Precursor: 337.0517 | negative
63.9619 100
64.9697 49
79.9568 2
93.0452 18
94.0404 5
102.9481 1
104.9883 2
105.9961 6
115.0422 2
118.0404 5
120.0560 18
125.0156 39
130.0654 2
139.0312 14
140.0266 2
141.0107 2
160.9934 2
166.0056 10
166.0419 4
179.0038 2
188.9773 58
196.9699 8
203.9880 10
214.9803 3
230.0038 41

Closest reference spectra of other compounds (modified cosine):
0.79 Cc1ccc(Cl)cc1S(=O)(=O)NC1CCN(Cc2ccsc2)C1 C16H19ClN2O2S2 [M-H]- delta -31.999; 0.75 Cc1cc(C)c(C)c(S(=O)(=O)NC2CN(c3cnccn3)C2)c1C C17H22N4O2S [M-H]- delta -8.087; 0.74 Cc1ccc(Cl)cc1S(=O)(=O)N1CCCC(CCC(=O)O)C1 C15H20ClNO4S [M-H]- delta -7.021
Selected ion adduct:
[M-H]-
Mass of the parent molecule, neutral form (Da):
338.0604
Which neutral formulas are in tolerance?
C13H4F2N10 (+0.4 ppm), C8H20Cl2N4O4S (+2.2 ppm), C9H17F3N2O4S2 (+2.3 ppm), C14H15ClN4O2S (-4.3 ppm), C7H14F4N6OS2 (-5.0 ppm); 62 CHNOPSFCl formulas within 5 ppm
Which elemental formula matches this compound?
C14H15ClN4O2S
Fragment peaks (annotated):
125.0156 C7H6Cl-; 120.0560 C6H6N3-; 118.0404 C6H4N3-; 105.9961 C2H4NO2S-; 94.0404 C4H4N3-; 93.0452 C5H5N2-; 64.9697 HO2S-; 63.9619 O2S-
Which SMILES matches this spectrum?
Cc1ccc(S(=O)(=O)NC2CN(c3cnccn3)C2)cc1Cl
Which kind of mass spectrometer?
Orbitrap ID-X
CE:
NCE 60%
